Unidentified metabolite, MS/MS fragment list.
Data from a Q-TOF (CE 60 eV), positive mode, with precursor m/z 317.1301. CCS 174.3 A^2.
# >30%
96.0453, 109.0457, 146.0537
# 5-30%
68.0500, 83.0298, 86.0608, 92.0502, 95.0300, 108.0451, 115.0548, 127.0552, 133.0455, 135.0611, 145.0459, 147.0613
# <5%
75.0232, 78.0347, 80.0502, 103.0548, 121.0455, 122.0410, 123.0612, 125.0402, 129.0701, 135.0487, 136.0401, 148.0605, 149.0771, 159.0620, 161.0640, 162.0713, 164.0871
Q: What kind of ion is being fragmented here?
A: [M+H]+
Q: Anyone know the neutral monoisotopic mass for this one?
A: 316.1223
Q: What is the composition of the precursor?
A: C17H18FN2O3+
Q: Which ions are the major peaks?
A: 147.0613 C10H8F+, 146.0537 C10H7F+, 135.0611 C9H8F+, 133.0455 C9H6F+, 109.0457 C7H6F+, 95.0300 C6H4F+, 86.0608 C4H8NO+, 68.0500 C4H6N+
Q: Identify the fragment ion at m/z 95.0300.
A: C6H4F+
Q: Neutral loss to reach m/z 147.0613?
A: C7H10N2O3
Q: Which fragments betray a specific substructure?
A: 109.0457 = fluorobenzyl
Q: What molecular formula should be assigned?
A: C17H17FN2O3
Q: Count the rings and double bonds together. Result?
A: 10
Q: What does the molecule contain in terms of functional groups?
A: amide, alcohol, benzene ring, pyridine, pyrrolidine, aryl fluoride
Q: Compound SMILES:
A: c1ccc(OCC(=O)N2CC(O)CC2c2ccc(F)cc2)cn1
Q: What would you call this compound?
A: 1-[2-(4-fluorophenyl)-4-hydroxypyrrolidin-1-yl]-2-(pyridin-3-yloxy)ethan-1-one
